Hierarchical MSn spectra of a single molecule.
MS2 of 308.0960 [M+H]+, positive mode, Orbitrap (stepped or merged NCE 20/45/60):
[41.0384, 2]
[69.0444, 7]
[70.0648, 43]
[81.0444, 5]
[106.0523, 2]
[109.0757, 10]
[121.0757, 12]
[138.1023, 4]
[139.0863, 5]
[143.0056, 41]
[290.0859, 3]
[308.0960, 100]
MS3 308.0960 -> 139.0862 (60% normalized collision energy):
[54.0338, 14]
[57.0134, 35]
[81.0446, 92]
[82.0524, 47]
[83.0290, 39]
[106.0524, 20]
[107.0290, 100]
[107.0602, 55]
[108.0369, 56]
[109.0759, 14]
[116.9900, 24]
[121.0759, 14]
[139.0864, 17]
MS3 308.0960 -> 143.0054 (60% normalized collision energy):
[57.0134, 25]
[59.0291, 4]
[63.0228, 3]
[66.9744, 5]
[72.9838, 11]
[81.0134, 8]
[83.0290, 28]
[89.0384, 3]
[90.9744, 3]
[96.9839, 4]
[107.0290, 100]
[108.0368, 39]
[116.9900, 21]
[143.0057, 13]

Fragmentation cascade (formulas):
C15H16ClFN3O+ -(C8H11N3O)-> C7H5ClF+
{"formula": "C15H15ClFN3O", "smiles": "O=C(Cc1c(F)cccc1Cl)N1CC(Cn2ccnc2)C1"}
